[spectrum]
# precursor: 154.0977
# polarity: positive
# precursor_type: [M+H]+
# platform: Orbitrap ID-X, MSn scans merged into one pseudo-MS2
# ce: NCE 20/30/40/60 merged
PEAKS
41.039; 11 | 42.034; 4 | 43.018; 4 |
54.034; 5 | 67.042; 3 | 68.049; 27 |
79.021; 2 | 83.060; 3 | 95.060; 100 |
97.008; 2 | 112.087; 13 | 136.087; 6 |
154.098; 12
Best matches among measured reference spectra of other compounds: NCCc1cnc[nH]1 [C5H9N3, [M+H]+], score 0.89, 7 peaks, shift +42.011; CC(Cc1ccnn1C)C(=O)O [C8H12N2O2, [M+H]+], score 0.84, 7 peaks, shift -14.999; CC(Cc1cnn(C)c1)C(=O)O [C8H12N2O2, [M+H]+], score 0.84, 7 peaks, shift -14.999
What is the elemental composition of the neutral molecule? C7H11N3O
Calc. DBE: 4
Identify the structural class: Organic acids and derivatives > Carboxylic acids and derivatives > Carboxylic acid derivatives
NP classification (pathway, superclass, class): Alkaloids; Histidine alkaloids
Resolved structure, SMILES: CC(=O)NCCc1cnc[nH]1
Substance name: N-Acetylhistamine
